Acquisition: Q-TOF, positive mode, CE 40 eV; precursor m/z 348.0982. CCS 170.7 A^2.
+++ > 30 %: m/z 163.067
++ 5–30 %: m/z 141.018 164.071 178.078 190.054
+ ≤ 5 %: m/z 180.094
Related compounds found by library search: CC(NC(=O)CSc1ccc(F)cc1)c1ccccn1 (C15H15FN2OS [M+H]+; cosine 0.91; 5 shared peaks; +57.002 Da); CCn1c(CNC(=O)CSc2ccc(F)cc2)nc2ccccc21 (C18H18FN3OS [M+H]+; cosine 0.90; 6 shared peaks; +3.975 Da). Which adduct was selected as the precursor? [M+H]+. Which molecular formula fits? C17H15F2N3OS. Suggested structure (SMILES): Cn1c(CNC(=O)CSc2ccc(F)cc2)nc2cc(F)ccc21. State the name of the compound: N-[(5-fluoro-1-methyl-1H-1,3-benzodiazol-2-yl)methyl]-2-[(4-fluorophenyl)sulfanyl]acetamide.
